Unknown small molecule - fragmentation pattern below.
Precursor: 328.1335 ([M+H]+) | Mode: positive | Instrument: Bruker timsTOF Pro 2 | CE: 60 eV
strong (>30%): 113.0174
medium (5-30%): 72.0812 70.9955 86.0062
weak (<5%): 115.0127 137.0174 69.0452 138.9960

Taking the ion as [M+H]+, the neutral mass is 328.1335 - 1.0073 = 327.1262 Da.
formula_candidates=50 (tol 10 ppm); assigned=C14H21N3O4S; error=+2.9 ppm; rdbe=6
Given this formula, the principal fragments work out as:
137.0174 C6H5N2S+, loss of C8H17NO4
113.0174 C4H5N2S+, loss of C10H17NO4
86.0062 C3H4NS+, loss of C11H18N2O4
72.0812 C4H10N+, loss of C10H12N2O4S; valine immonium
69.0452 C3H5N2+, loss of C11H17NO4S
Fragmentation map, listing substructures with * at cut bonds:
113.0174 *Cc1csc(N*)n1
86.0062 *c1csc(*)n1
72.0812 *NC(*)C(C)C
The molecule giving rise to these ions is CCOC(=O)Cc1csc(NC(=O)C(NC(C)=O)C(C)C)n1 (C14H21N3O4S).
